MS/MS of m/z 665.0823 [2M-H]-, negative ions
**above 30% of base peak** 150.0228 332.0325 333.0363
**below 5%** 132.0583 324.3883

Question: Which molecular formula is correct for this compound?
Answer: C13H16ClNO5S
Question: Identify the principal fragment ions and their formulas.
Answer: 150.0228 C4H8NO3S-
Question: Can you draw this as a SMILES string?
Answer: O=C(O)C1CN(S(=O)(=O)CCc2cccc(Cl)c2)CCO1
Question: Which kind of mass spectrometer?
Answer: Bruker timsTOF Pro 2
Question: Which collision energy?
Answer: 40 eV
Question: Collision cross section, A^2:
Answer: 241.0
